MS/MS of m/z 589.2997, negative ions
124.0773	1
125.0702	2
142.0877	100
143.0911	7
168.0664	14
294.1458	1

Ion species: [2M-H]-. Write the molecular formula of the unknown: C14H21N3O4. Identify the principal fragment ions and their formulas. 168.0664 C8H10NO3-; 142.0877 C7H12NO2-. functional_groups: carboxylic acid, urea. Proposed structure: CC(C)c1cc(NC(=O)NC2CCC(C(=O)O)CC2)no1. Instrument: Bruker timsTOF Pro 2. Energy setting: 60 eV. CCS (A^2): 254.6.
